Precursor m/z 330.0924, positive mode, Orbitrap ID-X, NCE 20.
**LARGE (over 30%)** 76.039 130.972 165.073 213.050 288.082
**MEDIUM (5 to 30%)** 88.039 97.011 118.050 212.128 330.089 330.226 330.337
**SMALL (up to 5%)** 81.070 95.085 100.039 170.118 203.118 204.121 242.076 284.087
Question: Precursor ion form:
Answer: [M+H]+
Question: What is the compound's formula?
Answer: C15H20ClNO3S
Question: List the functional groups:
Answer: carboxylic acid, amide, thiophene, aryl chloride
Question: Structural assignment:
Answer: CC(=O)N(CC(=O)O)CC1(c2ccc(Cl)s2)CCCCC1
Question: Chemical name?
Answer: (acetyl{[1-(5-chloro-2-thienyl)cyclohexyl]methyl}amino)acetic acid
